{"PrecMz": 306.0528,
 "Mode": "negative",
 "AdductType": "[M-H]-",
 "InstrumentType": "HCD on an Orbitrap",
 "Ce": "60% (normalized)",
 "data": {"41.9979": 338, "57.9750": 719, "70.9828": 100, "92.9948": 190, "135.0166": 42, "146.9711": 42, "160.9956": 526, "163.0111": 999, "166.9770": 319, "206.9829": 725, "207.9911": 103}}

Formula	C11H12F3N3O2S
Fragments	70.9828 C2HNS-; 41.9979 CNO-
Smiles	O=C(CSc1nc(=O)cc(C(F)(F)F)[nH]1)N1CCCC1
